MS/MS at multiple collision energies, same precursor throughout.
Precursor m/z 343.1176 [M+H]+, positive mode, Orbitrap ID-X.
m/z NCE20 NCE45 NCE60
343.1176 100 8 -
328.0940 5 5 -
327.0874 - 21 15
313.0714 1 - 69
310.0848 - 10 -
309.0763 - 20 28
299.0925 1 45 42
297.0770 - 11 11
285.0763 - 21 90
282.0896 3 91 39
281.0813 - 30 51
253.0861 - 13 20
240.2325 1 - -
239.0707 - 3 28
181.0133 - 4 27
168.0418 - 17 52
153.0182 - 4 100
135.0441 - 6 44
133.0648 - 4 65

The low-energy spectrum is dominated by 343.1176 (C19H19O6+), the high-energy spectrum by 153.0182 (C7H5O4+).
1. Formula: C19H18O6
2. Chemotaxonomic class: O-methylated flavonoids
3. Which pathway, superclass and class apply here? Shikimates and Phenylpropanoids > Flavonoids > Flavones
4. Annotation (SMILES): COc1ccc(-c2cc(=O)c3c(OC)c(OC)c(OC)cc3o2)cc1
5. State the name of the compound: Scutellarein tetramethyl ether
